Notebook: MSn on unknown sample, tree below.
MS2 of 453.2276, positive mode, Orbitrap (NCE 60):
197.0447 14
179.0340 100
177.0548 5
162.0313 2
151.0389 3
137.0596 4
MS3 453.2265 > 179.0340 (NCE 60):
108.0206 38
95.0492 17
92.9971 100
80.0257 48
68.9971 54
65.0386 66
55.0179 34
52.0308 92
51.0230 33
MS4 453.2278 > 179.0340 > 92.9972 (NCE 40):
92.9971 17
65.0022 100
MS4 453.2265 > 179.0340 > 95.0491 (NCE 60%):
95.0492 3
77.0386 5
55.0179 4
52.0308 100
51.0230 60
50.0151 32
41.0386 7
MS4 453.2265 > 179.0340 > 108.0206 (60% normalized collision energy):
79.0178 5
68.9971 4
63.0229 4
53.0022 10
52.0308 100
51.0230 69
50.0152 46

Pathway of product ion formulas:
C27H33O6+ -(C18H26O2)-> C9H7O4+ -(C3O3)-> C6H7O+
C27H33O6+ -(C18H26O2)-> C9H7O4+ -(C3H3O2)-> C6H4O2+
1. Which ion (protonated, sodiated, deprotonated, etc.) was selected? [M+H]+
2. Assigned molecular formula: C27H32O6
3. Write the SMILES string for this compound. C=C(C)C(CC=C(C)C)Cc1c(O)cc(OC)c2c1OC(c1ccc(O)cc1OC)CC2=O
4. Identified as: (2S)-2'-methoxykurarinone
5. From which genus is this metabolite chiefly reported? Sophora
